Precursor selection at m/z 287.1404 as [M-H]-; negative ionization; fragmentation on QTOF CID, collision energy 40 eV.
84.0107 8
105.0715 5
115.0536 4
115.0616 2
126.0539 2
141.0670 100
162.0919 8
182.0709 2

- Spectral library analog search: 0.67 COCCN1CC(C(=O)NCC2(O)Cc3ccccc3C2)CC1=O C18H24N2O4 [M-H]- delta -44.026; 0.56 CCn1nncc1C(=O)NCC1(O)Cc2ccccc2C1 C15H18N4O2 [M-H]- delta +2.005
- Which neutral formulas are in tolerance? C16H20N2O3 (+1.0 ppm), C11H23F3N2OS (-2.2 ppm), C11H21ClN6O (+4.0 ppm), C15H25ClO3 (-5.4 ppm), C16H23ClF2 (+7.1 ppm); 20 CHNOPSFCl formulas within 10 ppm
- Empirical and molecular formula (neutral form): C16H20N2O3
- Which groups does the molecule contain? amide, lactam, alcohol, benzene ring
- Identify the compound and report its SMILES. c1ccc2c(c1)CC(O)(CNC(=O)C1CCC(=O)N1C)C2
